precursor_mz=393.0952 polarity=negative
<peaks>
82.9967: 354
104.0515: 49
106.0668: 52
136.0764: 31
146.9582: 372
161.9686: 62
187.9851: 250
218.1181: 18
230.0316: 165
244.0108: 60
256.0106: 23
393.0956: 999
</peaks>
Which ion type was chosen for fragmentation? [M-H]-
What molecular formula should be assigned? C18H22N2O4S2
Parent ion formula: C18H21N2O4S2-
Functional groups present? amide, methoxy, sulfonamide, benzene ring, piperidine, thiophene
Please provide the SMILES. c1(NC(=O)C2CCCN(S(=O)(=O)c3cccs3)C2)ccc(COC)cc1
MS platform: Bruker timsTOF Pro 2
CE: stepped 20/40/60 eV
CCS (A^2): 192.2
